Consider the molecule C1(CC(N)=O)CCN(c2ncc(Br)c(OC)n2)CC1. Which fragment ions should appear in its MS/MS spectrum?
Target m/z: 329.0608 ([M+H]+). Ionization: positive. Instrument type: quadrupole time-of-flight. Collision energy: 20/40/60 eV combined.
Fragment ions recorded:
Big peaks (above 30% of base peak):
329.0610 268.0087 312.0346
Mid-size peaks (5-30%):
186.9511 121.0769
